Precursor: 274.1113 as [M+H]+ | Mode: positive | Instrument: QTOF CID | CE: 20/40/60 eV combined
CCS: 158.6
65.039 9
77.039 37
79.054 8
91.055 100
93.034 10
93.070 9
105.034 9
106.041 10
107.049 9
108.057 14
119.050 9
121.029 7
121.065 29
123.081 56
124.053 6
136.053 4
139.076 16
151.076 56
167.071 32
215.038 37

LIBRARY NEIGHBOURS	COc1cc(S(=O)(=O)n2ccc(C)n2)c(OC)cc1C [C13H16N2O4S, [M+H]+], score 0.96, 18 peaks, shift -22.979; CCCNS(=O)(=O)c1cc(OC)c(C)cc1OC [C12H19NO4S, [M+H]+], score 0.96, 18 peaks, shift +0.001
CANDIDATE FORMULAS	C10H13F2N5O2 (+1.1 ppm), C12H19NO4S (+2.0 ppm), C14H21Cl2N (-4.0 ppm), C8H19NO9 (-7.2 ppm); 22 CHNOPSFCl formulas within 10 ppm
FORMULA	C12H19NO4S
FRAGMENTS	151.076 C9H11O2+; 123.081 C8H11O+; 91.055 C7H7+
DIAGNOSTIC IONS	77.039 = phenyl
SMILES	COc1cc(S(=O)(=O)NC(C)C)c(OC)cc1C
